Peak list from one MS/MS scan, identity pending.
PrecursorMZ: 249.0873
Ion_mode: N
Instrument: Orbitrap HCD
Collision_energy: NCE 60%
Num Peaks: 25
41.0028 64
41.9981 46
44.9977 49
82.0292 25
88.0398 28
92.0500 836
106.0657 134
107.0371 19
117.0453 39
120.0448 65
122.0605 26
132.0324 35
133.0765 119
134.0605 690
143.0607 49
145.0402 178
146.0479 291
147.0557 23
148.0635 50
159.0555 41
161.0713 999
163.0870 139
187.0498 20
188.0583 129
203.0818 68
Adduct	[M-H]-
Formula	C12H14N2O4
Smiles	CC(=O)Nc1ccc(C(=O)N(C)CC(=O)O)cc1
